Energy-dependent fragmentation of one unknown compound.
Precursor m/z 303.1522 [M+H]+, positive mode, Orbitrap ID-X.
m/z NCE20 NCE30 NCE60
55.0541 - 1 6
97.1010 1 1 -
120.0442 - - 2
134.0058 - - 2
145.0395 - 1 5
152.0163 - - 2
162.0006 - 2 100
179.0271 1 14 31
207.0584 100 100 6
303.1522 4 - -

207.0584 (C10H11N2OS+) rules the low-energy spectrum, and 162.0006 (C8H4NOS+) rules the high-energy one.
Formula	C17H22N2OS
Smiles	CCSc1nc2ccccc2c(=O)n1C1CCC(C)CC1
